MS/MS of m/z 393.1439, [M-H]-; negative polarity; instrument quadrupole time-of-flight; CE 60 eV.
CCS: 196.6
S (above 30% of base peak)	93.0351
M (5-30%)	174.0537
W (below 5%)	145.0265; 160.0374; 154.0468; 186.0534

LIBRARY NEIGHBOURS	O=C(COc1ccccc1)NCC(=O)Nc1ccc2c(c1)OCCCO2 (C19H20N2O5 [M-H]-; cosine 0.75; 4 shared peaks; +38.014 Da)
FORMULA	C20H21F3N2O3
RDBE	10
SMILES	O=C(O)c1ccccc1OCCN1CCN(c2cccc(C(F)(F)F)c2)CC1
NAME	2-(2-{4-[3-(trifluoromethyl)phenyl]piperazin-1-yl}ethoxy)benzoic acid
